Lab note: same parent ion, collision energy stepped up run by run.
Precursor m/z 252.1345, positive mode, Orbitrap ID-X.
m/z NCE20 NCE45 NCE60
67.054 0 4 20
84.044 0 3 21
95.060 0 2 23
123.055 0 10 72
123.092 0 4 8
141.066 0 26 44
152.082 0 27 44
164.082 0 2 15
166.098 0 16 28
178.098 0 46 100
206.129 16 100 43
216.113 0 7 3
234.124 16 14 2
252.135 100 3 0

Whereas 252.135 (C12H18N3O3+) is the most intense fragment under gentle conditions, 178.098 (C9H12N3O+) prevails under harsh ones.
ADDUCT	[M+H]+
FORMULA	C12H17N3O3
SMILES	COc1cc(C)nc(N2CCCC(C(=O)O)C2)n1
